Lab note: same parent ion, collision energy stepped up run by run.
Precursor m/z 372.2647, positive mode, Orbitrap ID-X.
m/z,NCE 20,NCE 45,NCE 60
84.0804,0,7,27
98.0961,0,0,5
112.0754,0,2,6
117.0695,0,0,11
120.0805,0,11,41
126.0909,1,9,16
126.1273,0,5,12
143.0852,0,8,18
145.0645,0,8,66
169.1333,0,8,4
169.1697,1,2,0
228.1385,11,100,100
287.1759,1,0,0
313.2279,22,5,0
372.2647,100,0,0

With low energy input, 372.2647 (C22H34N3O2+) is the prominent product ion; with high energy input, 228.1385 (C15H18NO+) is.
Ionization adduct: [M+H]+. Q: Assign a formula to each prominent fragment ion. 313.2279 C20H29N2O+, 228.1385 C15H18NO+, 145.0645 C10H9O+, 126.1273 C8H16N+, 126.0909 C7H12NO+, 120.0805 C8H10N+, 117.0695 C9H9+, 84.0804 C5H10N+. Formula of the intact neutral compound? C22H33N3O2. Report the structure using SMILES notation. CC(=O)NC(CC(=O)N1CCCC1CN1CCCCC1)c1ccc(C)cc1.
